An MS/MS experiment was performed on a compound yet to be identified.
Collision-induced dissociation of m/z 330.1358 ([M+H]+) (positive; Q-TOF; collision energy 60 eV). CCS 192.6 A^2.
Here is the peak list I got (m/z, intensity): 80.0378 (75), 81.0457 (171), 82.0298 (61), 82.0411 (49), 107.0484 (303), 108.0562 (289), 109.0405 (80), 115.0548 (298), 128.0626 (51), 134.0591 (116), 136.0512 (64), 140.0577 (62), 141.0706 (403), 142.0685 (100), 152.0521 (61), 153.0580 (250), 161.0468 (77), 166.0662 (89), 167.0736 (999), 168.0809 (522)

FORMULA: C19H15N5O
SMILES: Cc1cccc(-c2cncc(C(=O)Nc3ccc4nncn4c3)c2)c1
NAME: 5-(3-methylphenyl)-N-{[1,2,4]triazolo[4,3-a]pyridin-6-yl}pyridine-3-carboxamide
